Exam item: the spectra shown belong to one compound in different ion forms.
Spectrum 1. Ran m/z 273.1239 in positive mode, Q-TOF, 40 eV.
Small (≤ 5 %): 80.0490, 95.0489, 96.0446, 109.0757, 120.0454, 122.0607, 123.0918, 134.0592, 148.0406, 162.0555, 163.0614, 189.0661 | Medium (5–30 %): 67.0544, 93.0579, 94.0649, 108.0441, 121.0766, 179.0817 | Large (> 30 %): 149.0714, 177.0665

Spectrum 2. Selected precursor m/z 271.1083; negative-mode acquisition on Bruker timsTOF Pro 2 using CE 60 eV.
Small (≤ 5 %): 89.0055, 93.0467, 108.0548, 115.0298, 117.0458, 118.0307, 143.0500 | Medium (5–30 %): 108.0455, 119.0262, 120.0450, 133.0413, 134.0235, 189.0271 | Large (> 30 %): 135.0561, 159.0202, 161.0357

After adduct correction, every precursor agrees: 272.1166 from 273.1239 as [M+H]+, 272.1156 from 271.1083 as [M-H]-.
1. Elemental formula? C15H16N2O3
2. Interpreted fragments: from the [M-H]- precursor, 161.0357 C8H5N2O2-, 159.0202 C8H3N2O2-, 135.0561 C7H7N2O-, 120.0450 C7H6NO-, 108.0455 C6H6NO-
3. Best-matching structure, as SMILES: CN1C(=O)COc2cc(NC(=O)C3CC=CC3)ccc21
